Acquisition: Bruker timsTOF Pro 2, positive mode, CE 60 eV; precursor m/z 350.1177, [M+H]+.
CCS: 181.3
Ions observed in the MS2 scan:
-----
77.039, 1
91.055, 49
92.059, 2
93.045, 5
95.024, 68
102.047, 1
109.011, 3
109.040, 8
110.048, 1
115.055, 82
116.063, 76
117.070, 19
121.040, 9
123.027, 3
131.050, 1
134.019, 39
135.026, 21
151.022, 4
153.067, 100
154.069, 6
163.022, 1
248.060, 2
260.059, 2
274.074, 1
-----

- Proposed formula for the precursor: C16H20N3O4S+
- Give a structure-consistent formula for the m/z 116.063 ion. C9H8+
- what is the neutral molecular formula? C16H19N3O4S
- Determine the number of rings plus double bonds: 9
- What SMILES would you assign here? COCCn1ccc(C(=O)NC2CCS(=O)(=O)c3ccccc32)n1
